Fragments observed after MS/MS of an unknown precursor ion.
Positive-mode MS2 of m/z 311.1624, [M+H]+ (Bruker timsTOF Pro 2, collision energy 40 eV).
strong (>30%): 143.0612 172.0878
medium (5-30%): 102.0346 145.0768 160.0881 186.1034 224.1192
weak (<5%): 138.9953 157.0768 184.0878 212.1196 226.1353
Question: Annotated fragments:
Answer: 224.1192 C14H14N3+; 172.0878 C10H10N3+; 160.0881 C9H10N3+; 145.0768 C9H9N2+; 143.0612 C9H7N2+
Question: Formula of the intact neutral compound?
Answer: C16H18N6O
Question: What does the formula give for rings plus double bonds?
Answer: 11
Question: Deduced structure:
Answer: Cc1nc2ccccc2nc1N1CCC(O)(Cn2ccnn2)C1
